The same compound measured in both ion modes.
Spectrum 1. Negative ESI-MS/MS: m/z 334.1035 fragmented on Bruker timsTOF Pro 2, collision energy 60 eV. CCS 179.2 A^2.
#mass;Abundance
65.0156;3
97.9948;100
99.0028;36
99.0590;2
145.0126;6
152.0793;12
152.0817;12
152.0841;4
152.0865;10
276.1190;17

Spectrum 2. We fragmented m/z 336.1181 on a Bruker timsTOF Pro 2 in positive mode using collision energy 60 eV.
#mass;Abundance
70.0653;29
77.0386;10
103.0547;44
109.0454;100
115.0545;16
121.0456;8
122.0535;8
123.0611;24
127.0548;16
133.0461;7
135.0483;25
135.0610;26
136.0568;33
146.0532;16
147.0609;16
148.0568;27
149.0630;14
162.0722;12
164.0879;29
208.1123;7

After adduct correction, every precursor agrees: 335.1108 from 334.1035 as [M-H]-, 335.1108 from 336.1181 as [M+H]+.
{"formula": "C16H18FN3O2S", "fragments": "from the [M-H]- precursor, 99.0028 C3H3N2S-; 97.9948 C3H2N2S-", "smiles": "CC(C(=O)Nc1nccs1)N1CCOC(c2ccc(F)cc2)C1", "name": "2-[2-(4-fluorophenyl)morpholin-4-yl]-N-(1,3-thiazol-2-yl)propanamide"}
